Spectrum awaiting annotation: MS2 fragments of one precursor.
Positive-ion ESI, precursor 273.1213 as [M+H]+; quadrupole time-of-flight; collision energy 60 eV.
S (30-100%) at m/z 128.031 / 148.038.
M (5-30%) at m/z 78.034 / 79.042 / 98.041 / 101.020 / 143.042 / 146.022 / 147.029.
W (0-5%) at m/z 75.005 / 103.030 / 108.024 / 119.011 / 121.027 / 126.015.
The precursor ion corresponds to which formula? C13H16F3N2O+
From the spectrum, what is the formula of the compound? C13H15F3N2O
Inferred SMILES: CCC1(CNC(=O)c2ccncc2C(F)(F)F)CC1
